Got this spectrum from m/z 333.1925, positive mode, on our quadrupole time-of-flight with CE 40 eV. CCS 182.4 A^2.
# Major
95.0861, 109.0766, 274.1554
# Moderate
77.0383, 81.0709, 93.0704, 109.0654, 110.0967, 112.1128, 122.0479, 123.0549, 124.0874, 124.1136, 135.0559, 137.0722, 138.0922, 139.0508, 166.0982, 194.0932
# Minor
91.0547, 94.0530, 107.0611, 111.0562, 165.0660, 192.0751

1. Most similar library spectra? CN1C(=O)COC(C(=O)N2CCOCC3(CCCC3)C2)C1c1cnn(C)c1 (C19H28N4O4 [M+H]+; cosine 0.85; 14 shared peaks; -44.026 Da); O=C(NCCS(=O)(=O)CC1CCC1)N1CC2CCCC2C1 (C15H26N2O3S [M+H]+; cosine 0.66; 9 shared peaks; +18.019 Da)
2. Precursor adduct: [M+H]+
3. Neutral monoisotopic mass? 332.1848
4. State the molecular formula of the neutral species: C17H24N4O3
5. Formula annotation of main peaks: 274.1554 C15H20N3O2+; 109.0766 C6H9N2+; 95.0861 C7H11+
6. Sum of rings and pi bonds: 8
7. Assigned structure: O1CC(=O)N(C)C(c2cnn(C)c2)C1C(=O)N1CCC2(CCC2)C1
